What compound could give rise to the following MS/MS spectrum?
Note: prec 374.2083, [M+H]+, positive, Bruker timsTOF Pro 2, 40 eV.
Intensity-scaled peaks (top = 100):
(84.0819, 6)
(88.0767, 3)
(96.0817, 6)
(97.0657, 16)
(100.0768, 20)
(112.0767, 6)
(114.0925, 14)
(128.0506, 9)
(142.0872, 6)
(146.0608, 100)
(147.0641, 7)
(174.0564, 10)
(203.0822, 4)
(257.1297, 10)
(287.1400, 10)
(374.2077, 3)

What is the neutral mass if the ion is [M+H]+? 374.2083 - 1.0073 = 373.2010 Da.
Even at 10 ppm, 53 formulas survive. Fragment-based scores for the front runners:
C20H27N3O4 +2.3 ppm, 100%
C18H24FN7O -4.3 ppm, 92%
C14H28N7O3P +5.1 ppm, 92%
C13H24FN9O3 +6.5 ppm, 92%
Note: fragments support C20H27N3O4 best. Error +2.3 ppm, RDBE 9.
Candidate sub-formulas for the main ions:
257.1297 C15H17N2O2+, loss of C5H11NO2
146.0608 C9H8NO+, loss of C11H20N2O3
114.0925 C6H12NO+, loss of C14H16N2O3
100.0768 C5H10NO+, loss of C15H18N2O3; methylene-morpholinium
97.0657 C6H9O+, loss of C14H19N3O3
Here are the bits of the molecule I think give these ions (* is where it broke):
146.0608 *CC1C(=O)Nc2ccccc21
100.0768 *C(*)N1CCOCC1
97.0657 *CC(*)C1CCOC1
Record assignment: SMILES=C(NC(=O)CC1C(=O)Nc2ccccc21)C(C1CCOC1)N1CCOCC1; formula=C20H27N3O4
